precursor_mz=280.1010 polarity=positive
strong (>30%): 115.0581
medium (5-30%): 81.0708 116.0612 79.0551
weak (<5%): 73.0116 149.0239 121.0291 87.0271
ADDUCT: [M+H]+
CANDIDATE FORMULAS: C9H12F3N5O2 (-2.1 ppm), C14H17NO3S (+2.9 ppm), C6H13F4N5O3 (-6.2 ppm), C11H15F2NO5 (+6.8 ppm); 24 CHNOPSFCl formulas within 10 ppm
FORMULA: C14H17NO3S
SMILES: C(=O)(O)c1cccc(C(=O)NCC2(C)CCCS2)c1
INSTRUMENT: Bruker timsTOF Pro 2
COLLISION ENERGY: 20/40/60 eV combined
CCS: 166.6
